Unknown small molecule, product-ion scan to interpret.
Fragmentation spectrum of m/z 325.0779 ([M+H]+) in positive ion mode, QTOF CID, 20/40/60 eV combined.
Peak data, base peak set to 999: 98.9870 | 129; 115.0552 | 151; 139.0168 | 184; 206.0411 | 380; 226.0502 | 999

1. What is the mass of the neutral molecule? 324.0722
2. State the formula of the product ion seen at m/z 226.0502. C13H8NO3+
3. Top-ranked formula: C15H11F3N2O3
4. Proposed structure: N#Cc1cccc(OCc2ccoc2C(=O)NCC(F)(F)F)c1
